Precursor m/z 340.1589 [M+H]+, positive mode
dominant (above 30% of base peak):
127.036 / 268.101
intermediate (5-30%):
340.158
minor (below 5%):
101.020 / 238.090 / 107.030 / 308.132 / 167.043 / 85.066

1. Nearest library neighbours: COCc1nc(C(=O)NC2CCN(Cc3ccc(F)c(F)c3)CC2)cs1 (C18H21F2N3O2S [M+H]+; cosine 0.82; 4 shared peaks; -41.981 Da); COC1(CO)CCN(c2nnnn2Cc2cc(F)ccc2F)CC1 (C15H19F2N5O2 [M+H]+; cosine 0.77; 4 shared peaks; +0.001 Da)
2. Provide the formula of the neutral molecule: C15H19F2N5O2
3. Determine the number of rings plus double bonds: 8
4. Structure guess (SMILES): COCC1(C)CN(c2nnnn2Cc2ccc(F)c(F)c2)CCO1
5. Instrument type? Bruker timsTOF Pro 2
6. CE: stepped 20/40/60 eV
